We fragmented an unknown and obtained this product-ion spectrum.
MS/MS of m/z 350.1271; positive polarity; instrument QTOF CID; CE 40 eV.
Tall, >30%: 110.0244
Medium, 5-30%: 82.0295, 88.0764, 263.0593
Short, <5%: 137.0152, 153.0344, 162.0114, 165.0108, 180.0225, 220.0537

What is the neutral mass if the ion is [M+H]+? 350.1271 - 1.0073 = 349.1198 Da.
Formula: C17H20ClN3O3, +1.4 ppm, RDBE 9 (one of 80 candidates at 10 ppm).
Assign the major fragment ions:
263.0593 C13H12ClN2O2+, loss of morpholine (C4H9NO)
165.0108 C9H6ClO+, loss of C8H15N3O2
110.0244 C5H4NO2+, loss of C12H17ClN2O
88.0764 C4H10NO+, loss of C13H11ClN2O2
82.0295 C4H4NO+, loss of C13H17ClN2O2
Substructure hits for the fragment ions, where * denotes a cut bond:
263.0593 *C(CNC(=O)c1cc(C)no1)c1cccc(Cl)c1
110.0244 *C(=O)c1cc(C)no1
88.0764 *N1CCOCC1
82.0295 *c1cc(C)no1
Final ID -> Cc1cc(C(=O)NCC(c2cccc(Cl)c2)N2CCOCC2)on1 | C17H20ClN3O3
